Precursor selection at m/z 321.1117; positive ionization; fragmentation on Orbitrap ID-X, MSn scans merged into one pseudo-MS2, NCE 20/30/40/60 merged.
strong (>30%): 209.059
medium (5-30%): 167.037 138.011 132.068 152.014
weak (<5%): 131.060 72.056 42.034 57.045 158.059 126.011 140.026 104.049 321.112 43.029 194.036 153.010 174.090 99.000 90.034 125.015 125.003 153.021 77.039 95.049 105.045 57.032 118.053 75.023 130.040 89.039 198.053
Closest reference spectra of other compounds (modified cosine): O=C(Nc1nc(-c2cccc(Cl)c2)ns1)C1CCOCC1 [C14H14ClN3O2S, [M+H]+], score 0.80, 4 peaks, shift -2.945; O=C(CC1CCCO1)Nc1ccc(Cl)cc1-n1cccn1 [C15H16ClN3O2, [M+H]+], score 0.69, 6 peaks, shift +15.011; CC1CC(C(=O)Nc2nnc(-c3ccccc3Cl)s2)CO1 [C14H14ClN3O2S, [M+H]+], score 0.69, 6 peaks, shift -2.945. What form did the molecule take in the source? [M+H]+. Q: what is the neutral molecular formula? C15H17ClN4O2. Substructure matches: amide, benzene ring, aryl chloride. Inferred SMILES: C1CC(C(=O)Nc2nc(-c3ccccc3Cl)nn2C)CCO1.
